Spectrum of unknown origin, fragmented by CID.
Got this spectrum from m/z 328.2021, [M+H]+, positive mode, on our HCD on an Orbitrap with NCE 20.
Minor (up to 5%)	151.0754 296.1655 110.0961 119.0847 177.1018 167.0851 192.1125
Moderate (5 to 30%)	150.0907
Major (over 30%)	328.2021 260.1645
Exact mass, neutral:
327.1947
Annotated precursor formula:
C19H26N3O2+
Which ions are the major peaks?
260.1645 C16H22NO2+, 151.0754 C9H11O2+, 150.0907 C9H12NO+
Fragment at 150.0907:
C9H12NO+
Which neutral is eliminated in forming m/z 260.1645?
C3H4N2
Empirical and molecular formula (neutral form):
C19H25N3O2
How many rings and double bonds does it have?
9
Which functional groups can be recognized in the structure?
methoxy; tertiary amine; benzene ring; piperidine; pyrrolidine; pyrazole
Structure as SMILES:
COc1cc(CN2C3CCC2CC(n2cccn2)C3)cc(OC)c1
